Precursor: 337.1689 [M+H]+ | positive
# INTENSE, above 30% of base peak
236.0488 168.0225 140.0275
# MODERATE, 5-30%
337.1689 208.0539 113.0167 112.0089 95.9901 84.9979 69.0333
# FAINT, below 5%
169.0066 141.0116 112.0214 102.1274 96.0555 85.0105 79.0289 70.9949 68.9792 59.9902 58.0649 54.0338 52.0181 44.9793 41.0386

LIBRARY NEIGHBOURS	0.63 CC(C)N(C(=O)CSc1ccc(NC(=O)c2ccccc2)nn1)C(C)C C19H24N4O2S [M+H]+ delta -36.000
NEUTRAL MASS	336.1620
FORMULA	C16H24N4O2S
FRAGMENTS	236.0488 C10H10N3O2S+; 208.0539 C9H10N3OS+; 168.0225 C6H6N3OS+; 140.0275 C5H6N3S+; 69.0333 C4H5O+
SMILES	CC(C)N(C(=O)CSc1ccc(NC(=O)C2CC2)nn1)C(C)C
INSTRUMENT	Orbitrap ID-X, MSn scans merged into one pseudo-MS2
COLLISION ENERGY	merged NCE 15/20/40/60
